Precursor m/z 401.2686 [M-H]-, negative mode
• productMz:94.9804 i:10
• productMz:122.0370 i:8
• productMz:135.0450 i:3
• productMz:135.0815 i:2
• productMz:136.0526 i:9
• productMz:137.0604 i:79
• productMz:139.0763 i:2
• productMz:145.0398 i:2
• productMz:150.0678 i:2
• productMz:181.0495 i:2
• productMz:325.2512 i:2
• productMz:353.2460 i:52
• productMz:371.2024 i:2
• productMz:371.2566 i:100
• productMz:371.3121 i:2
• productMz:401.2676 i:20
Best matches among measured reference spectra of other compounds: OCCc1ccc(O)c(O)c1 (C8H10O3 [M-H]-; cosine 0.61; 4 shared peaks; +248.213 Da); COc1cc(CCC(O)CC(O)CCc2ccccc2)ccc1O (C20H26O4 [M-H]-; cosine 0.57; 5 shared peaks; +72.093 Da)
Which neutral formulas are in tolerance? C26H39FS (+0.6 ppm), C20H39ClN4O2 (-0.7 ppm), C16H37F3N6S (+1.6 ppm), C25H38O4 (-2.8 ppm), C23H37F3O2 (+3.3 ppm); 14 CHNOPSFCl formulas within 5 ppm
Which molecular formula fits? C25H38O4
Fragment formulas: 371.2566 C24H35O3-, 353.2460 C24H33O2-
Predicted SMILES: CC1=CCC2(C)C(=O)C(O)=C(C(C)CO)C2CC=C(C)C(O)CCC(C)=CCC1
Name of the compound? Terpestacin
Instrument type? Orbitrap ID-X
CE: NCE 20/30/60 merged
